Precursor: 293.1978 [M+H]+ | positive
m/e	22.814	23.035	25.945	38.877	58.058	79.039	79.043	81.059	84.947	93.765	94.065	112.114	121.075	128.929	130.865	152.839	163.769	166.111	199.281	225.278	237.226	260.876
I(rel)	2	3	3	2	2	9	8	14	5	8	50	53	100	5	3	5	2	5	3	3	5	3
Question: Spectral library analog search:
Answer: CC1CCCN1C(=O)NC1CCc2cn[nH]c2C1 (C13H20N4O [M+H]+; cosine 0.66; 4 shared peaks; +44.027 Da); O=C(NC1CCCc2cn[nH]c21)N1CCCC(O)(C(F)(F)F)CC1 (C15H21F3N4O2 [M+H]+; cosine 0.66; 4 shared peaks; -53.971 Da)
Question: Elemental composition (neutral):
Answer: C15H24N4O2
Question: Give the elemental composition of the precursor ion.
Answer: C15H25N4O2+
Question: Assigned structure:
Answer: CN(CC1CCCC1O)C(=O)NC1CCCc2cn[nH]c21
Question: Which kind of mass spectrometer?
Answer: Bruker timsTOF Pro 2
Question: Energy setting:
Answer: 60 eV
Question: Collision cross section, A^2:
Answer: 168.1
